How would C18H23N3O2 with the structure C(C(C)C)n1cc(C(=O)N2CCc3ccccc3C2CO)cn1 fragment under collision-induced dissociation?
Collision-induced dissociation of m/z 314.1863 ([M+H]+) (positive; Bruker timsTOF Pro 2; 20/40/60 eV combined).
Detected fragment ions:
Large, > 30 % at m/z 95.025 146.097 151.087 314.187.
Medium, 5–30 % at m/z 129.071 296.176.
Small, ≤ 5 % at m/z 117.070.
